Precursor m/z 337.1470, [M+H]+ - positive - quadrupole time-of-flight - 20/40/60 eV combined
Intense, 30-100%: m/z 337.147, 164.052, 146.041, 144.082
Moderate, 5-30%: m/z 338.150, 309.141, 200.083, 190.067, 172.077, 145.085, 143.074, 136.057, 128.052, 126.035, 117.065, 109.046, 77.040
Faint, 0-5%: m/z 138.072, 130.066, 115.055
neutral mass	336.1386
precursor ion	C19H18FN4O+
fragments	200.083 C11H10N3O+; 164.052 C9H7FNO+; 146.041 C9H5FN+; 136.057 C8H7FN+; 109.046 C7H6F+
diagnostic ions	109.046 = fluorobenzyl
formula	C19H17FN4O
rdbe	13
groups	amide; benzene ring; aryl fluoride
smiles	c1ccccc1-n1nnc(CC(=O)N2CCc3ccc(F)cc32)c1C
